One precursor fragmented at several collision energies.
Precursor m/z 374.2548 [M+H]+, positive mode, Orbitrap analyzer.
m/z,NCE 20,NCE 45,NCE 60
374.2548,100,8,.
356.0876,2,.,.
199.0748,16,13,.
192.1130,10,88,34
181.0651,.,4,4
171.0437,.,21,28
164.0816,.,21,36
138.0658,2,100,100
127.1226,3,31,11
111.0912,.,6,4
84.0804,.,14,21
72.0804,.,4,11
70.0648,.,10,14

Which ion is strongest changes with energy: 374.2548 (C20H32N5O2+) at the low end, 138.0658 (C6H8N3O+) at the high end.
FRAGMENTS	192.1130 C10H14N3O+, 164.0816 C8H10N3O+, 138.0658 C6H8N3O+, 127.1226 C7H15N2+, 84.0804 C5H10N+, 72.0804 C4H10N+, 70.0648 C4H8N+
FORMULA	C20H31N5O2
SMILES	CCN1CCN(CC#CCOC2CCN(c3nccn(C)c3=O)CC2)CC1
